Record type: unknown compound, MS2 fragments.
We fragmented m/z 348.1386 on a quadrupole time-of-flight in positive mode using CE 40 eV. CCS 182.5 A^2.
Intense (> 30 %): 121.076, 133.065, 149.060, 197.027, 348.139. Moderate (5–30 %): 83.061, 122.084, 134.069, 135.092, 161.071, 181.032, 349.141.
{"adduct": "[M+H]+", "formula": "C17H21N3O3S", "smiles": "CC1Cc2cc(S(=O)(=O)NCC3CCn4ccnc4C3)ccc2O1"}
